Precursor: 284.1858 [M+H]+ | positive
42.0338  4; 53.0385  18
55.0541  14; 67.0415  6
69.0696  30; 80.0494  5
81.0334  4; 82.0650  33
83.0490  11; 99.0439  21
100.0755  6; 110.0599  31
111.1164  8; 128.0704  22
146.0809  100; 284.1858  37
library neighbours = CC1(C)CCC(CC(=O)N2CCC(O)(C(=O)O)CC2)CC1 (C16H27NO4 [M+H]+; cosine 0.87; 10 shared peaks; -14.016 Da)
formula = C15H25NO4
fragments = 146.0809 C6H12NO3+; 110.0599 C6H8NO+; 82.0650 C5H8N+
rdbe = 4
smiles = C1CC(O)(C(=O)O)CCN1C(=O)CC1CCCCCC1
instrument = Orbitrap ID-X, MSn scans merged into one pseudo-MS2
collision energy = merged NCE 20/30/40/60
